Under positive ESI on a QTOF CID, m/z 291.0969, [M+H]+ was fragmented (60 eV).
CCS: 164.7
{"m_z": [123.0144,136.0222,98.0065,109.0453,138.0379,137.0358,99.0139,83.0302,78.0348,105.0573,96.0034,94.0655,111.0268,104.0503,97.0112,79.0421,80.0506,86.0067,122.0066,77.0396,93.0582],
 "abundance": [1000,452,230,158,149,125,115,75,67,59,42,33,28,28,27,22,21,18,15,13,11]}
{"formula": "C15H15FN2OS", "smiles": "c1csc(C(NC(=O)c2cc(C)ccc2F)C2CC2)n1", "name": "N-[cyclopropyl(1,3-thiazol-2-yl)methyl]-2-fluoro-5-methylbenzamide"}
